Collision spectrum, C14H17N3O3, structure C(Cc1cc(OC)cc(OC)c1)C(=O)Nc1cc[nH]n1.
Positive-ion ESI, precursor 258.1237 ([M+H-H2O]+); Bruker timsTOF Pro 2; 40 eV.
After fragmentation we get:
| m/z (Th) | Rel. Int. | label |
| :--- | :--- | :--- |
| 83.048 | 16 |  |
| 161.061 | 100 | C10H9O2+ |
| 200.082 | 22 | C11H10N3O+ |
| 212.083 | 25 | C12H10N3O+ |
| 228.078 | 57 | C12H10N3O2+ |
| 242.093 | 17 | C13H12N3O2+ |
| 243.100 | 37 | C13H13N3O2+ |
| 258.124 | 19 | C14H16N3O2+ |
Collision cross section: 155.2
